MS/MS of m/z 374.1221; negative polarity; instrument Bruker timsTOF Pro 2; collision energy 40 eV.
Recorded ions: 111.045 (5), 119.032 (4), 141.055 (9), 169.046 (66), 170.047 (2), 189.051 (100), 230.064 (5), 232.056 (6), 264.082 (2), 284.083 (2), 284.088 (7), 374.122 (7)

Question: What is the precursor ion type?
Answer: [M-H]-
Question: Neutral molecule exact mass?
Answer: 375.1282
Question: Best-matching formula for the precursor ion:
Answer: C20H18F2NO4-
Question: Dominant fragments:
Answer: 189.051 C12H7F2-, 169.046 C12H6F-, 141.055 C7H9O3-, 111.045 C6H7O2-
Question: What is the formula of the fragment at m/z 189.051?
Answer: C12H7F2-
Question: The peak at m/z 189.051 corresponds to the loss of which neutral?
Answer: C8H11NO4
Question: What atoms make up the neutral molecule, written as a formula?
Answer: C20H19F2NO4
Question: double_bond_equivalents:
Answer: 11
Question: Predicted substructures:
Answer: carboxylic acid, amide, benzene ring, aryl fluoride
Question: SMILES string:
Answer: O=C(O)CC1(NC(=O)c2ccc(-c3ccc(F)cc3)cc2F)CCOCC1
